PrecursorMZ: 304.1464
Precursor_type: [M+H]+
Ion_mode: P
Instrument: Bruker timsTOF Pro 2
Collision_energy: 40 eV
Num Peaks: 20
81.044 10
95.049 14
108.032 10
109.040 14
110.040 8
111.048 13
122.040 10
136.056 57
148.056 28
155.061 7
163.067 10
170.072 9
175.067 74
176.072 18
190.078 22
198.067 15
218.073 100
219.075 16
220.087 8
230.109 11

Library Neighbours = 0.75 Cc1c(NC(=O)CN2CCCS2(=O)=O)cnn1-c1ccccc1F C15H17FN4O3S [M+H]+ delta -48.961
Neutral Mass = 303.1383
Formula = C16H18FN3O2
Precursor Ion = C16H19FN3O2+
Fragments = 218.073 C11H9FN3O+, 190.078 C10H9FN3+, 175.067 C10H8FN2+, 109.040 C5H5N2O+, 95.049 C6H7O+
Smiles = Cc1c(NC(=O)C(O)C2CCC2)cnn1-c1ccccc1F
